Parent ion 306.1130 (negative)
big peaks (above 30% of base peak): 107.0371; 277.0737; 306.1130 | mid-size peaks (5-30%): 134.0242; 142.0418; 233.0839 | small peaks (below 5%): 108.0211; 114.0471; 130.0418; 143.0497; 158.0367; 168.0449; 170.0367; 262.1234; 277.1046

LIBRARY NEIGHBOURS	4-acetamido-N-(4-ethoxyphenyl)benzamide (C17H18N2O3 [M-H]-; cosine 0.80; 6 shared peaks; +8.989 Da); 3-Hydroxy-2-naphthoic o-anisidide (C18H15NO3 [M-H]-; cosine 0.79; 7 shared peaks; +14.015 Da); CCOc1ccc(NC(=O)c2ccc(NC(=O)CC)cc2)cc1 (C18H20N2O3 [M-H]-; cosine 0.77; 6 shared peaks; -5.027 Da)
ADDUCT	[M-H]-
NEUTRAL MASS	307.1208
CANDIDATE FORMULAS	C7H17F4N7S (+0.2 ppm), C19H17NO3 (-1.8 ppm), C11H19ClFN5O2 (-2.8 ppm); 19 CHNOPSFCl formulas within 5 ppm
FORMULA	C19H17NO3
FRAGMENTS	277.0737 C17H11NO3-, 233.0839 C16H11NO-, 142.0418 C10H6O-, 134.0242 C7H4NO2-, 107.0371 C6H5NO-
SMILES	c1cccc2cc(C(=O)Nc3ccc(OCC)cc3)c(O)cc12
INSTRUMENT	Orbitrap ID-X
COLLISION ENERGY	stepped or merged NCE 20/45/60
